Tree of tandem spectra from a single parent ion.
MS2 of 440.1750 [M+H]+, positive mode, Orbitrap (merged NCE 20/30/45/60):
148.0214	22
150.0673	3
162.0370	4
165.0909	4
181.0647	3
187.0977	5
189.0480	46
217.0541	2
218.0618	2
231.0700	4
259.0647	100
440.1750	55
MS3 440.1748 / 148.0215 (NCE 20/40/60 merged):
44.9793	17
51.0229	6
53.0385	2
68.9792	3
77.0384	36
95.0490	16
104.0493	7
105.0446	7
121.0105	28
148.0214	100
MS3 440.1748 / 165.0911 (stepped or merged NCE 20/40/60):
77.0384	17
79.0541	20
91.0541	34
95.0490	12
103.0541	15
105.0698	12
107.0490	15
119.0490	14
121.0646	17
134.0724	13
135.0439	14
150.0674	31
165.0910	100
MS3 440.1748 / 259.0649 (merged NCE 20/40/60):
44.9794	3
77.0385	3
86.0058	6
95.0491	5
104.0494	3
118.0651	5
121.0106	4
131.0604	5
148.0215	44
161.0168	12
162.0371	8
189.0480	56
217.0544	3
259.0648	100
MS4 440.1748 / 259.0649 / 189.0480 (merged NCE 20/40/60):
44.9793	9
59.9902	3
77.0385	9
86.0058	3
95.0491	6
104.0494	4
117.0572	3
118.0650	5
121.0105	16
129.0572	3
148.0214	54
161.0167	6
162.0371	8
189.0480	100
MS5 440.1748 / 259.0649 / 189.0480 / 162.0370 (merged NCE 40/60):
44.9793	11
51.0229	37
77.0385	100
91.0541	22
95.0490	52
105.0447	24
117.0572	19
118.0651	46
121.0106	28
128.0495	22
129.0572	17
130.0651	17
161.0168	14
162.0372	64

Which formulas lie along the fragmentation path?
C22H26N5O3S+, minus C12H13N5OS gives C10H13O2+
C22H26N5O3S+, minus C10H15NO2 gives C12H11N4OS+
Which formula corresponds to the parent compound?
C22H25N5O3S
What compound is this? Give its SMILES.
COc1ccc(CCNC(=O)CSc2nnc3n2CCN3c2ccccc2)cc1OC
